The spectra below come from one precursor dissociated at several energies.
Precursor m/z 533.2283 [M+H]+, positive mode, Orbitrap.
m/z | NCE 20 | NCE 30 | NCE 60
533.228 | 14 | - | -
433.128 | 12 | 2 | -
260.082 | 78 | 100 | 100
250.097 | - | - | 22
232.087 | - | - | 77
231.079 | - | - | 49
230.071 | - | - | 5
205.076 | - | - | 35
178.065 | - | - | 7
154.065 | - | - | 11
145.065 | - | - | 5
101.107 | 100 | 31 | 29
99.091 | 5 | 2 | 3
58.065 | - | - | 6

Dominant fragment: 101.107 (C5H13N2+) at low energy, 260.082 (C16H10N3O+) at high energy.
Which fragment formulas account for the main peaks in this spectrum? 433.128 C24H16F3N4O+; 260.082 C16H10N3O+; 232.087 C15H10N3+; 101.107 C5H13N2+
State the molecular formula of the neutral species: C29H27F3N6O
Class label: Anilides
Compound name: Ponatinib
Structure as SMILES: n1cccc2ncc(C#Cc3cc(C(=O)Nc4ccc(CN5CCN(C)CC5)c(C(F)(F)F)c4)ccc3C)n12
